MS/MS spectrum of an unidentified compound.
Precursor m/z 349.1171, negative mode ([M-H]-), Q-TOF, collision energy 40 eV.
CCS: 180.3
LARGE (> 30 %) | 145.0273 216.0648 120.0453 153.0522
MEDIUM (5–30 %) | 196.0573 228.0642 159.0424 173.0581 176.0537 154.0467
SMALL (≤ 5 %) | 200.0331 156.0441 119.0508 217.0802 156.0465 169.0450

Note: [M-H]- assumed; M = 349.1171 + 1.0073 = 350.1244 Da.
Mass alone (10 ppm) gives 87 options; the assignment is C18H17F3N2O2, error +0.5 ppm, RDBE 10.
Annotated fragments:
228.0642 C11H9F3NO-, loss of C7H7NO
216.0648 C10H9F3NO-, loss of C8H7NO
159.0424 C8H6F3-, loss of C10H10N2O2
145.0273 C7H4F3-, loss of C11H12N2O2
120.0453 C7H6NO-, loss of C11H10F3NO
Formula C18H17F3N2O2 - structure O=C(CCNC(=O)c1ccccc1)NCc1cccc(C(F)(F)F)c1.
